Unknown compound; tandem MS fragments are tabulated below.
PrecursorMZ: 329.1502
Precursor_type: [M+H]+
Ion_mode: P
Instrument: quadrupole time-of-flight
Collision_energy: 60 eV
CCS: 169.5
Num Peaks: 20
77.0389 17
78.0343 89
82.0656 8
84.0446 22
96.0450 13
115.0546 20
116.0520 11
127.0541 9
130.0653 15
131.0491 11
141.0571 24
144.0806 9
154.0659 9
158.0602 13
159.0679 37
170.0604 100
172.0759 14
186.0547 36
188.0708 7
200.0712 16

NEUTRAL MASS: 328.1423
PRECURSOR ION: C18H21N2O4+
FRAGMENTS: 186.0547 C11H8NO2+, 170.0604 C11H8NO+, 159.0679 C10H9NO+, 141.0571 C10H7N+, 78.0343 C5H4N+
DIAGNOSTIC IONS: 77.0389 = phenyl
FORMULA: C18H20N2O4
RDBE: 10
GROUPS: amide; benzene ring; pyridine
SMILES: O=C(COc1ccc(Oc2ccccn2)cc1)NC1CCCOC1
